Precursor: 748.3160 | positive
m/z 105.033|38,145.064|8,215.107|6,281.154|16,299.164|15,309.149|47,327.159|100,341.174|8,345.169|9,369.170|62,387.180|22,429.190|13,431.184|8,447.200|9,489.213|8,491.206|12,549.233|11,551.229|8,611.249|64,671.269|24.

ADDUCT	[M+NH4]+
FORMULA	C37H46O15
PRECURSOR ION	C37H50NO15+
FRAGMENTS	671.269 C35H43O13+, 611.249 C33H39O11+, 105.033 C7H5O+
DIAGNOSTIC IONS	105.033 = benzoyl
RDBE	15
CLASS	Organic acids and derivatives > Carboxylic acids and derivatives
GROUPS	ester; ketone; alcohol; benzene ring
SMILES	C=C1C(OC(C)=O)C(OC(=O)c2ccccc2)C(OC(C)=O)C(C)(C)C2OC(O)(C(C)C2=O)C2(OC(C)=O)CC(C)C(OC(C)=O)C2C1OC(C)=O
NAME	Kansuinin A
INSTRUMENT	Orbitrap ID-X
COLLISION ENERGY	merged NCE 15/20
